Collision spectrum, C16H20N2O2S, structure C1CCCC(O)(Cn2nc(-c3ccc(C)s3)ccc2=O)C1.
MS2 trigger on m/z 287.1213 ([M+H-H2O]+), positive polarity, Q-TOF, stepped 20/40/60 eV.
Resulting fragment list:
- abundant, 30-100%: 193.0433 [C9H9N2OS+]
- less abundant, 5-30%: 95.0861 [C7H11+] 114.0379 287.1217 [C16H19N2OS+]
- low abundance, 0-5%: 67.0549 [C5H7+] 80.0134 [C4H2NO+] 81.0577 93.0705 [C7H9+] 148.0223
